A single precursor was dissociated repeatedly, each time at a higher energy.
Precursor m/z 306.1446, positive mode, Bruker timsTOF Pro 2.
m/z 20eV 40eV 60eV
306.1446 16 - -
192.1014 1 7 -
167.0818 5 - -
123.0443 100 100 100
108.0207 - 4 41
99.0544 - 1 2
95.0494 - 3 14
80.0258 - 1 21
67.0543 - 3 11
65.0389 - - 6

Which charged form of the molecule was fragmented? [M+H]+. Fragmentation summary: 123.0443 C7H7O2+; 95.0494 C6H7O+; 67.0543 C5H7+. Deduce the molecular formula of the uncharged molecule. C15H19N3O4. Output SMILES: CCc1occc1C(=O)NC1COCC1Oc1cnn(C)c1.
